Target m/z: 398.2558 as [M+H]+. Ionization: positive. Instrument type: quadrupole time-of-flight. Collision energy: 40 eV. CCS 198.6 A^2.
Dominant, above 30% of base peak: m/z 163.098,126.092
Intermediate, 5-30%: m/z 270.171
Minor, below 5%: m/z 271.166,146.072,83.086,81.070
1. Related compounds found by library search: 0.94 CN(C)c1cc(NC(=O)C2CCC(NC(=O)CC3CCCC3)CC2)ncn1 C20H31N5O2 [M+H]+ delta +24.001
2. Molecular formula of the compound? C22H31N5O2
3. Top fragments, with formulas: 270.171 C15H20N5+, 163.098 C8H11N4+, 146.072 C8H8N3+, 126.092 C7H12NO+, 83.086 C6H11+
4. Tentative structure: Cc1[nH]c2ncnc(NC(=O)C3CCC(NC(=O)CC4CCCC4)CC3)c2c1C
